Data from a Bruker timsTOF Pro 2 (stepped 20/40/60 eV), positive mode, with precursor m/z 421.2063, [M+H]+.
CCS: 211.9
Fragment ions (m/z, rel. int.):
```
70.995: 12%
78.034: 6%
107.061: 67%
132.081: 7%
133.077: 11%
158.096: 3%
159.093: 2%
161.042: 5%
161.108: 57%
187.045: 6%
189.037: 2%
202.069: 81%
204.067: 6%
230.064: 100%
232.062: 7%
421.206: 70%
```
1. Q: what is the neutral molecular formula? C24H28N4OS
2. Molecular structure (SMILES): Cc1ccc(-c2nc(C)c(C(=O)N(C)C3CCN(c4ccccn4)CC3)s2)c(C)c1
